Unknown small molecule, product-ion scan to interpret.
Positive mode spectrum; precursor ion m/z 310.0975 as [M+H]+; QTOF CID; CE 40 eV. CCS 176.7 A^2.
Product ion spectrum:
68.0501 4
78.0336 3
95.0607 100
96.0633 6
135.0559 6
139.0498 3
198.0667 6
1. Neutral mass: 309.0896
2. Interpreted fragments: 198.0667 C11H8N3O+, 95.0607 C5H7N2+
3. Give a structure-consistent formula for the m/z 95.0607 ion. C5H7N2+
4. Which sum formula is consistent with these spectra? C12H15N5O3S
5. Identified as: 6-(methylsulfamoyl)-N-[1-(1H-pyrazol-3-yl)ethyl]pyridine-3-carboxamide
6. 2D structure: CNS(=O)(=O)c1ccc(C(=O)NC(C)c2cc[nH]n2)cn1
